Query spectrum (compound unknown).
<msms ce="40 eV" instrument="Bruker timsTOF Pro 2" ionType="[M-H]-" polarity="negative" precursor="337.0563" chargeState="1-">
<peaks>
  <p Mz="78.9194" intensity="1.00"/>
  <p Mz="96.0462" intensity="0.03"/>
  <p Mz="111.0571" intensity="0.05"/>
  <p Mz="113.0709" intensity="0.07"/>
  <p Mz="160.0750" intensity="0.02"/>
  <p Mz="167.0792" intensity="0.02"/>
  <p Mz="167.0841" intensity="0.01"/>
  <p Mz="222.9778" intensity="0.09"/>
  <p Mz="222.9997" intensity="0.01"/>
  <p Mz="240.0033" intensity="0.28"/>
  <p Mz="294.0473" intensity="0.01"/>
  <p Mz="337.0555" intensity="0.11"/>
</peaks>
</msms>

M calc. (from [M-H]-): 337.0563 + 1.0073 = 338.0636 Da
The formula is C15H19BrN2O2 (+1.7 ppm, RDBE 7).
What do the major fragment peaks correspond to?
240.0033 C10H11BrNO-, loss of C5H7NO
222.9778 C10H8BrO-, loss of C5H10N2O
113.0709 C5H9N2O-, loss of C10H9BrO
111.0571 C5H7N2O-, loss of C10H11BrO
78.9194 Br-, loss of C15H18N2O2; bromide
Structural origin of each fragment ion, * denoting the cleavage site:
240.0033 *NC(=O)CCc1ccc(Br)c(C)c1
222.9778 *C(=O)CCc1ccc(Br)c(C)c1
113.0709 *NC1CCC(=O)NC1
111.0571 *NC1CCC(=O)NC1
Identified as Cc1cc(CCC(=O)NC2CCC(=O)NC2)ccc1Br (molecular formula C15H19BrN2O2).
